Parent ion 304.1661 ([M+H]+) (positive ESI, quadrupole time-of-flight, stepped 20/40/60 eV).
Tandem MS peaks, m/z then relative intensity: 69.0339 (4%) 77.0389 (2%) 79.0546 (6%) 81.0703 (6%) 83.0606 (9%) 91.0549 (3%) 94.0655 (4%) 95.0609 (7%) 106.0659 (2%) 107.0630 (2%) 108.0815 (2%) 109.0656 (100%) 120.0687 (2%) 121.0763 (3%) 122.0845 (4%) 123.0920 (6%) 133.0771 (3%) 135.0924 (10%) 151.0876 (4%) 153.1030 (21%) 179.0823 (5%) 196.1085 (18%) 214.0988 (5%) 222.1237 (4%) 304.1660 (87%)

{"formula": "C16H21N3O3", "smiles": "Cc1ccc(C(C)NC(=O)C2CCOC2c2ccnn2C)o1", "name": "(2R,3R)-2-(1-methyl-1H-pyrazol-5-yl)-N-[1-(5-methylfuran-2-yl)ethyl]oxolane-3-carboxamide"}
